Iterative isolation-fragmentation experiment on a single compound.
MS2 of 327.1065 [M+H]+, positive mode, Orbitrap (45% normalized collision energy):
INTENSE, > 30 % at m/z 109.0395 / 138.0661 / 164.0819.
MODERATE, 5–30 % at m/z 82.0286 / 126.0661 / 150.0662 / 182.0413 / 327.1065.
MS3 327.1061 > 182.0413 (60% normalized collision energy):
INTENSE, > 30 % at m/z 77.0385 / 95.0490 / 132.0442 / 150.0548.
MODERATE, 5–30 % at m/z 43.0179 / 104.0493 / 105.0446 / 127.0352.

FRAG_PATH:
C14H14F3N4O2+ -(C5H8FN3O)-> C9H6F2NO+
{"formula": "C14H13F3N4O2", "smiles": "COc1ccnc(N2CC(Oc3ccnc(C(F)(F)F)c3)C2)n1"}
